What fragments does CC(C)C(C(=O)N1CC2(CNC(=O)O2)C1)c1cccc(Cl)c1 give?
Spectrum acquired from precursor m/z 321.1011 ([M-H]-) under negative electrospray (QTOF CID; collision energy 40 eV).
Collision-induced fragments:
82.030	14.5 [C4H4NO-]
96.009	23.1 [C4H2NO2-]
97.004	19.3
97.041	30.2 [C4H5N2O-]
98.025	78.8 [C4H4NO2-]
109.041	14.3 [C5H5N2O-]
110.025	100.0 [C5H4NO2-]
125.035	11.7 [C5H5N2O2-]
127.051	56.9 [C5H7N2O2-]
167.063	76.1 [C10H12Cl-]
192.058	13.3 [C11H11ClN-]
207.010	15.2
CCS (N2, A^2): 176.3
